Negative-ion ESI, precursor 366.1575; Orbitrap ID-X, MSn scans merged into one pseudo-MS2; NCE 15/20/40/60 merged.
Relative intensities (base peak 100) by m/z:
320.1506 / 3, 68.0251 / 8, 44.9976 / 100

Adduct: [M+HCOO]-
Formula: C18H19N5O
Rdbe: 12
Smiles: O=C(NCCn1nccn1)NC(c1ccccc1)c1ccccc1
